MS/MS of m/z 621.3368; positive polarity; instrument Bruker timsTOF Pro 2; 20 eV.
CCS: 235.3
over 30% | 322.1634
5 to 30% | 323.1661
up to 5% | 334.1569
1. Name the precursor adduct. [2M+Na]+
2. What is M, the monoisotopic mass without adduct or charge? 299.1733
3. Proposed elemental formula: C15H25NO5
4. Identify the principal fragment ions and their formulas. 322.1634 C15H25NNaO5+
